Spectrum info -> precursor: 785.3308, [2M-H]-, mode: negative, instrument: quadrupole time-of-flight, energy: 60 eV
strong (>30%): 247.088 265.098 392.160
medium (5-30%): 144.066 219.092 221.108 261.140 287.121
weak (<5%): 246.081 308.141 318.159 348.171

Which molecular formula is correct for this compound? C22H23N3O4. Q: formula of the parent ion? C44H45N6O8-. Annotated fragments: 392.160 C22H22N3O4-, 247.088 C16H11N2O-, 144.066 C6H10NO3-. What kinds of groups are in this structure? carboxylic acid, amide, benzene ring, morpholine, imidazole. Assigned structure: C1COC(CC(=O)O)CN1C(=O)CCc1nc2ccccc2n1-c1ccccc1. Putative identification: 2-{4-[3-(1-phenyl-1H-1,3-benzodiazol-2-yl)propanoyl]morpholin-2-yl}acetic acid.
